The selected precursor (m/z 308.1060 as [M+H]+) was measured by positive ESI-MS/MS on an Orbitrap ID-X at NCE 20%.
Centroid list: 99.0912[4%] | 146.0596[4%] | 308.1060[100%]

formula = C14H17N3O3S
name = Hydroxyfasudil
smiles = O=c1[nH]ccc2c(S(=O)(=O)N3CCCNCC3)cccc12
